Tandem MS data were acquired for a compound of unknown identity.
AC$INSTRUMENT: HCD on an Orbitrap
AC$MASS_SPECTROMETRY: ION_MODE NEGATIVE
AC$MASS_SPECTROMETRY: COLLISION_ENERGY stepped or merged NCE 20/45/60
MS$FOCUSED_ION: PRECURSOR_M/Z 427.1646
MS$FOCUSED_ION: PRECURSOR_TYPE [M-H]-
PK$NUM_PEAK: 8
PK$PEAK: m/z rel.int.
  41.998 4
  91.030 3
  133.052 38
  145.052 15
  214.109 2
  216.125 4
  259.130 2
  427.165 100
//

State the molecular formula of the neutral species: C21H25ClN6O2. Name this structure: capivasertib. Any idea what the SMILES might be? c12cc[nH]c1ncnc2N1CCC(N)(C(=O)NC(CCO)c2ccc(Cl)cc2)CC1.
